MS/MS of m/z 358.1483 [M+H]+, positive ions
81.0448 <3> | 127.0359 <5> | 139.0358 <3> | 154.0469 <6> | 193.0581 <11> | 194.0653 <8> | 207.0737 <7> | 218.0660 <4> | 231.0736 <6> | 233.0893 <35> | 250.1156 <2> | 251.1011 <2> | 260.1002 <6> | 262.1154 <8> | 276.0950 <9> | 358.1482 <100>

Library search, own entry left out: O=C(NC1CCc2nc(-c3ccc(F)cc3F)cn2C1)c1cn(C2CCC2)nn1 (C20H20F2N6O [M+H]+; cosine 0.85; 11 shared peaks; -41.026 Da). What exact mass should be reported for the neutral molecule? 357.1401. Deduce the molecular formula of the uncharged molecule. C18H17F2N5O. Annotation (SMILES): O=C(Cn1cccn1)NC1CCc2nc(-c3ccc(F)cc3F)cn2C1. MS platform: Bruker timsTOF Pro 2. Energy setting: 20/40/60 eV combined. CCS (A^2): 183.5.
